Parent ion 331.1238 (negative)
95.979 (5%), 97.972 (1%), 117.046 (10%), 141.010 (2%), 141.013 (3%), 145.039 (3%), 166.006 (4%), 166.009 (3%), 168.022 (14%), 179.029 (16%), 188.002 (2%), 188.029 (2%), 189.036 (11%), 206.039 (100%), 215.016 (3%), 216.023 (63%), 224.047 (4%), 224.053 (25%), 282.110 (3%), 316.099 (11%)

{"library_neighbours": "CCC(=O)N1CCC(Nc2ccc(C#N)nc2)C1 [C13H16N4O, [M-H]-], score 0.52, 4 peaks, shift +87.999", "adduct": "[M-H]-", "formula": "C16H20N4O2S", "fragments": "316.099 C15H16N4O2S-; 216.023 C10H6N3OS-; 206.039 C9H8N3OS-", "neutral_losses": "CH3 (a methyl radical) to 316.099", "smiles": "CSc1cnn(-c2ccccc2)c1NC(=O)N1CCC(O)CC1", "name": "4-hydroxy-N-[4-(methylsulfanyl)-1-phenyl-1H-pyrazol-5-yl]piperidine-1-carboxamide", "instrument": "Bruker timsTOF Pro 2", "collision_energy": "40 eV", "ccs": "178.4"}
